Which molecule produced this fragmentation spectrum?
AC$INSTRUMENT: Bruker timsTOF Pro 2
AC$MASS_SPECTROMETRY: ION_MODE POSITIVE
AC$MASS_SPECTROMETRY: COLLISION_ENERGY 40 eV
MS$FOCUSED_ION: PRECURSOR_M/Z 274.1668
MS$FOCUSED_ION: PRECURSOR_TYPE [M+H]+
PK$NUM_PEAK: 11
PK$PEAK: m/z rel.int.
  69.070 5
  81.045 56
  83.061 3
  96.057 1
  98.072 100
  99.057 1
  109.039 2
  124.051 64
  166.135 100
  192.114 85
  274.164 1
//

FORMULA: C14H19N5O
SMILES: Cn1nc(C2CCCC2)cc1NC(=O)Cc1ccn[nH]1
